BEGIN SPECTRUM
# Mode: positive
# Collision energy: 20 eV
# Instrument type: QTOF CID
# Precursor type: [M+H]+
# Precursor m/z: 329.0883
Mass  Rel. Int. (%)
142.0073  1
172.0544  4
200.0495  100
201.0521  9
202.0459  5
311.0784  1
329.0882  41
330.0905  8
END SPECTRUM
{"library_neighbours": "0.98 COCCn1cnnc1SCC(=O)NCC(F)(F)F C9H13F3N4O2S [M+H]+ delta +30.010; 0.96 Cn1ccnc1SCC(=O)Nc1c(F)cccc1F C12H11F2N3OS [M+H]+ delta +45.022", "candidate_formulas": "C13H20ClF2O3P (+1.1 ppm), C13H14F2N4O2S (+1.4 ppm), C16H16F3O2P (-9.1 ppm), C12H16N4O5S (-9.5 ppm); 83 CHNOPSFCl formulas within 10 ppm", "formula": "C13H14F2N4O2S", "fragments": "200.0495 C7H10N3O2S+, 172.0544 C6H10N3OS+", "smiles": "COCCn1cnnc1SCC(=O)Nc1cc(F)ccc1F"}
